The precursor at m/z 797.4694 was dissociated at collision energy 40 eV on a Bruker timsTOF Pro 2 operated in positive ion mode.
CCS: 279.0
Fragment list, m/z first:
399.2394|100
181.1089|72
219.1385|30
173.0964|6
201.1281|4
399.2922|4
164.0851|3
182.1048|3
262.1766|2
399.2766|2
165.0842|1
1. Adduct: [2M+H]+
2. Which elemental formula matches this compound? C22H30N4O3
3. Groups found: lactam; secondary amine; benzene ring; pyrazole
4. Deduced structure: CCOc1ccc(C2(CNC3CCN(c4cnn(C)c4)C3=O)CCOCC2)cc1
